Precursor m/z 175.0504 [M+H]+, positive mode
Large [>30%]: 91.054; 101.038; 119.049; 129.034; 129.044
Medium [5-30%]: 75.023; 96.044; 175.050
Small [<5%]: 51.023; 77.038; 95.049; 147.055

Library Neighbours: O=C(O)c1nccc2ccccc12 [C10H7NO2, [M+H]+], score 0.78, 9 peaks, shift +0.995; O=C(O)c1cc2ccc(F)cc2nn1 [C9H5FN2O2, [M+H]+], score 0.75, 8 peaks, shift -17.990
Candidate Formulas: C9H6N2O2 (+1.1 ppm), C4H9F3N2S (-4.2 ppm), C6H10ClF3 (+4.7 ppm)
Formula: C9H6N2O2
Fragments: 147.055 C8H7N2O+; 129.044 C8H5N2+; 77.038 C6H5+
Neutral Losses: CO (carbon monoxide) to 147.055; CH2O2 (formic acid (or H2O + CO)) to 129.044
Name: cinnoline-3-carboxylic acid
Smiles: c1cccc2nnc(C(=O)O)cc12
Instrument: Orbitrap ID-X
Collision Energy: NCE 45%
